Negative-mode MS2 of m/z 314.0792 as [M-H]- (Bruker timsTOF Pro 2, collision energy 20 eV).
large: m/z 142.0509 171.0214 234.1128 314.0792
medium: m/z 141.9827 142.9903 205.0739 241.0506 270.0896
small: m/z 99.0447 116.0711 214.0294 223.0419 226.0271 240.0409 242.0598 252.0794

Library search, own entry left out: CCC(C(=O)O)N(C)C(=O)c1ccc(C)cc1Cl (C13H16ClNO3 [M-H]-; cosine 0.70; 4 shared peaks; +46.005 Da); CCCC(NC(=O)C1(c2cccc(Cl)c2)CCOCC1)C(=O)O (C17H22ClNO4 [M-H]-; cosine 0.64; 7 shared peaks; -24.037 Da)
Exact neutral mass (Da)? 315.0874
MolecularFormula: C14H18ClNO5
Assign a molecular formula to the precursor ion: C14H17ClNO5-
Identify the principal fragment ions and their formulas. 234.1128 C13H16NO3-; 171.0214 C8H8ClO2-; 142.0509 C6H8NO3-
Connectivity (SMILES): CCOc1cc(C(=O)NC(C(=O)O)C(C)C)cc(Cl)c1O
